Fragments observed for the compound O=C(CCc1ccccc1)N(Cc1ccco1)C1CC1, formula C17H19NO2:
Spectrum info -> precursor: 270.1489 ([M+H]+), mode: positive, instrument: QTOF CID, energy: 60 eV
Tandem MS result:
strong (>30%): 81.0339
medium (5-30%): 105.0701 91.0546 103.0533 79.0550 70.0653 77.0384
Collision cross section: 159.3
